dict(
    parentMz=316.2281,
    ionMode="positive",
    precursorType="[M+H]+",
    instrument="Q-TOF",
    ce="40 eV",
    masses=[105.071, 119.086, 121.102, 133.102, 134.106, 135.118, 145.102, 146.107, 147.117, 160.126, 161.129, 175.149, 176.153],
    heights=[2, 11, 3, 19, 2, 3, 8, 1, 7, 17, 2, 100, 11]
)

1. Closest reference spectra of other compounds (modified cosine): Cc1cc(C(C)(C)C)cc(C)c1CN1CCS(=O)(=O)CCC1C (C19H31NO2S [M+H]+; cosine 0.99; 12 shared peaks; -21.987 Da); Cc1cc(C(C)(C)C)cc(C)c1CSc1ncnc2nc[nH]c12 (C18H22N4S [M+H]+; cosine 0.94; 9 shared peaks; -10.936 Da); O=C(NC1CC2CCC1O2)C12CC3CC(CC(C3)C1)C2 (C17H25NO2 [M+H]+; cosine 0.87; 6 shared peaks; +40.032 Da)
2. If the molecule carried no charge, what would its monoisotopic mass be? 315.2198
3. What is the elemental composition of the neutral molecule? C20H29NO2
4. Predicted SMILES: Cc1cc(C(C)(C)C)cc(C)c1CN1C2CCC1C(C(=O)O)C2
